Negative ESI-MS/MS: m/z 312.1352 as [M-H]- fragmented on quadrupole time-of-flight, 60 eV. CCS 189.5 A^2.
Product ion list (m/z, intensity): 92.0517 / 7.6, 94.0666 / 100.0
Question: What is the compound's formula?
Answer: C17H19N3O3
Question: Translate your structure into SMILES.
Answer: Cn1ncc(C2CC2)c1C(=O)NCCc1ccc(C(=O)O)cc1
